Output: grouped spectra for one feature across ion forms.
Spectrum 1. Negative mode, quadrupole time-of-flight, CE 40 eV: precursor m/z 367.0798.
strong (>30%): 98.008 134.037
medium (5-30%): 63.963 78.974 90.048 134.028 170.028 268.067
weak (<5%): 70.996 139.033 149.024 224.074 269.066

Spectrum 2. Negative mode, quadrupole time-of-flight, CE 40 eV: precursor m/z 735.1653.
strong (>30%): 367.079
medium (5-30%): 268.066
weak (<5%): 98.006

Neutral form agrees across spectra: 368.0871 from 367.0798 as [M-H]-, 368.0863 from 735.1653 as [2M-H]-.
Provide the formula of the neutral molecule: C16H20N2O4S2. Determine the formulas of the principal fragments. from the [M-H]- precursor, 170.028 C7H8NO2S-, 134.037 C8H6O2-, 134.028 C4H8NO2S-, 98.008 C4H4NS-, 78.974 HNO2S-. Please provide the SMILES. C(C)C(C)(NS(=O)(=O)Cc1cccc(C(=O)O)c1)c1nc(C)cs1. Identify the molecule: 3-({[2-(4-methyl-1,3-thiazol-2-yl)butan-2-yl]sulfamoyl}methyl)benzoic acid.
